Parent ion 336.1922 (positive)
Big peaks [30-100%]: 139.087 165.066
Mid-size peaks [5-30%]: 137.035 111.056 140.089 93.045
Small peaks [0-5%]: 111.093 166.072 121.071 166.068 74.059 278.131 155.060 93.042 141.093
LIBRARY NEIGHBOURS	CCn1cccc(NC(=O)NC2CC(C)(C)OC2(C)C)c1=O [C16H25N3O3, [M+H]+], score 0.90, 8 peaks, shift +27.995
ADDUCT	[M+H]+
CANDIDATE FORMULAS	C17H25N3O4 (+1.2 ppm), C18H21N7 (-2.7 ppm), C13H21N9O2 (+9.3 ppm); 27 CHNOPSFCl formulas within 10 ppm
FORMULA	C17H25N3O4
SMILES	CCn1cccc(NC(=O)NC2CCOC3(CCOCC3)C2)c1=O
NAME	1-{1,9-dioxaspiro[5.5]undecan-4-yl}-3-(1-ethyl-2-oxo-1,2-dihydropyridin-3-yl)urea
INSTRUMENT	Bruker timsTOF Pro 2
COLLISION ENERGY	40 eV
CCS	187.6
